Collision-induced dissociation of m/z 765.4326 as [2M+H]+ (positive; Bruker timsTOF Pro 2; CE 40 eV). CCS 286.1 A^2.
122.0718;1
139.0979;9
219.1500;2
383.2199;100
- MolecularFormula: C20H26N6O2
- Any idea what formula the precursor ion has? C40H53N12O4+
- Write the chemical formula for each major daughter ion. 383.2199 C20H27N6O2+, 139.0979 C6H11N4+
- Identify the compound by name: 1-[4-(azepane-1-carbonyl)phenyl]-3-{5H,6H,7H,8H-[1,2,4]triazolo[1,5-a]pyridin-8-yl}urea
- Structure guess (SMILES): O=C(Nc1ccc(C(=O)N2CCCCCC2)cc1)NC1CCCn2ncnc21
